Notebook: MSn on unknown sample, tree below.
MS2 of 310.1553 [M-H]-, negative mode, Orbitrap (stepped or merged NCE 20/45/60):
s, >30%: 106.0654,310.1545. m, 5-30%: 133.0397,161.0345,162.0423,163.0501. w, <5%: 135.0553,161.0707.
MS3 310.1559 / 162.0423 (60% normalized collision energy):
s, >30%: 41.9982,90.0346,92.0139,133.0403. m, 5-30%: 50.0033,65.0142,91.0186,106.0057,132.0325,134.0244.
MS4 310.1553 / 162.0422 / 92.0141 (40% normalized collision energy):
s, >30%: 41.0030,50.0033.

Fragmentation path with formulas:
C18H20N3O2-, minus C10H14N gives C8H6N2O2-
MolecularFormula: C18H21N3O2. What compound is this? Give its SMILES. CN(CCCNc1cccc2c1NC(=O)CO2)c1ccccc1.
